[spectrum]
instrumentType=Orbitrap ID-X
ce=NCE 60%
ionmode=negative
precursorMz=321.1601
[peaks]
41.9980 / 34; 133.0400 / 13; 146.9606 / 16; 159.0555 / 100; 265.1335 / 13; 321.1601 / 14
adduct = [M-H]-
candidate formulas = C15H23ClN6 (+0.3 ppm), C10H20F2N8O2 (-1.1 ppm), C20H22N2O2 (-2.3 ppm), C13H19FN8O (+2.5 ppm); 13 CHNOPSFCl formulas within 5 ppm
formula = C20H22N2O2
precursor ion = C20H21N2O2-
fragments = 265.1335 C17H17N2O-, 159.0555 C9H7N2O-, 133.0400 C7H5N2O-, 41.9980 CNO-
groups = amide; lactam; benzene ring
smiles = Cc1cc(C)cc(C(=O)Nc2cccc(N3CCCCC3=O)c2)c1
name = 3,5-dimethyl-N-[3-(2-oxopiperidin-1-yl)phenyl]benzamide
